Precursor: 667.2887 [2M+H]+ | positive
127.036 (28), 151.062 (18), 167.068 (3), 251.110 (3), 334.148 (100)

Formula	C16H17F2N5O
Fragments	151.062 C6H7N4O+, 127.036 C7H5F2+
Smiles	C1CCn2nc(C(=O)N(Cc3ccc(F)cc3F)C3CC3)nc2N1
Instrument	Bruker timsTOF Pro 2
Collision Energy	20/40/60 eV combined
Ccs	249.4
